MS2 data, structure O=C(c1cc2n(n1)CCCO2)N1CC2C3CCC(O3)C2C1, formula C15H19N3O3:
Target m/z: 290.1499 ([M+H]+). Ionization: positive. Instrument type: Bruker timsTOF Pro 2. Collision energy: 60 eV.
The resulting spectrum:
MZ | norm. int. | ion
151.051 | 100 | C7H7N2O2+
123.056 | 3 | C6H7N2O+
123.019 | 3 | C5H3N2O2+
111.020 | 3 | C4H3N2O2+
95.024 | 15 | C4H3N2O+
93.045 | 8 | C5H5N2+
68.014 | 9 | C3H2NO+
67.030 | 2 | C3H3N2+
Ion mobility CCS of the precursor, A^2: 164.7
